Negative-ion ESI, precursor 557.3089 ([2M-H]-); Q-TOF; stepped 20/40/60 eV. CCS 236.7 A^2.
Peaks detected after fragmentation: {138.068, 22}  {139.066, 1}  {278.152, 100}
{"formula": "C14H21N3O3", "fragments": "278.152 C14H20N3O3-; 138.068 C6H8N3O-", "smiles": "CCn1cc(C(=O)NC2(CC(=O)O)CCCCC2)cn1"}
